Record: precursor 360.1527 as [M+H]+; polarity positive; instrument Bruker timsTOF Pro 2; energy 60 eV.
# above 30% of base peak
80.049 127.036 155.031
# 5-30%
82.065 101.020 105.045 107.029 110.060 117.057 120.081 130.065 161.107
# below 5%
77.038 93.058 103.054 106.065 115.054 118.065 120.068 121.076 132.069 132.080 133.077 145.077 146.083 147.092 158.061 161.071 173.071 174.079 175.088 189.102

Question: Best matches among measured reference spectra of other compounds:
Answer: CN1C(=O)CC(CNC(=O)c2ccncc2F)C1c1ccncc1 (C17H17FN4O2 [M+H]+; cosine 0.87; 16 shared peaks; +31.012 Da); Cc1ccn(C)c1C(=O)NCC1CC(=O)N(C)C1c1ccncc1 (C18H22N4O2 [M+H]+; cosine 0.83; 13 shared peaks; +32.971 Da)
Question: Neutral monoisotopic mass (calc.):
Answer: 359.1445
Question: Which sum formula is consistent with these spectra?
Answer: C19H19F2N3O2
Question: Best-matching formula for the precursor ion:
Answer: C19H20F2N3O2+
Question: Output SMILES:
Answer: Cc1cc(C(=O)NCC2CC(=O)N(C)C2c2ccncc2)c(F)cc1F
Question: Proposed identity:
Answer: 2,4-difluoro-5-methyl-N-{[(2R,3S)-1-methyl-5-oxo-2-(pyridin-4-yl)pyrrolidin-3-yl]methyl}benzamide
